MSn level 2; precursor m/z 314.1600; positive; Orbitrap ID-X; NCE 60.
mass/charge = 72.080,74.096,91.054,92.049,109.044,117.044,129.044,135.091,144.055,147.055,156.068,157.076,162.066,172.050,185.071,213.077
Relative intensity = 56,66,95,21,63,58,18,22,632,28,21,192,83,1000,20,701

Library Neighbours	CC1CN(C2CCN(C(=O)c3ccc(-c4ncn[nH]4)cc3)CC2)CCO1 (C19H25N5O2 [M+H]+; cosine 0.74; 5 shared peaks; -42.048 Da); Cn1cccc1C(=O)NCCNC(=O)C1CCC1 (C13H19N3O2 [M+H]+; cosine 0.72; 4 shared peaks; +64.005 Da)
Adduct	[M+H]+
Formula	C16H19N5O2
Fragments	213.077 C11H9N4O+; 74.096 C4H12N+; 72.080 C4H10N+
Groups	amide; benzene ring
Smiles	c12nnc(C)n1c1ccccc1n(CC(=O)N(CC)CC)c2=O
